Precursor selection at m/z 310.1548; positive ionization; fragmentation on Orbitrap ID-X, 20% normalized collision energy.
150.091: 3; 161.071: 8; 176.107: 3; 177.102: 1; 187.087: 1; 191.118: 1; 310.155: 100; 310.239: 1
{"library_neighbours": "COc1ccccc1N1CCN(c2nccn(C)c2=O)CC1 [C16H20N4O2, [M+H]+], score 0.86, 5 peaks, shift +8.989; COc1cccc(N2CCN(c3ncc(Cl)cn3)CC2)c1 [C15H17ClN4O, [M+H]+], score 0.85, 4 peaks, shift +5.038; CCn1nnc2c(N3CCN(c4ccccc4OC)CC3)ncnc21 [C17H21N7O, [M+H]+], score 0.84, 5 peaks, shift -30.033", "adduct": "[M+H]+", "candidate_formulas": "C10H20F5N3O2 (-0.1 ppm), C18H19N3O2 (-0.7 ppm), C15H20FN3O3 (-4.4 ppm); 14 CHNOPSFCl formulas within 5 ppm", "formula": "C18H19N3O2", "groups": "methoxy; aniline nitrogen; benzene ring; piperazine", "smiles": "COc1ccccc1N1CCN(c2nc3ccccc3o2)CC1"}
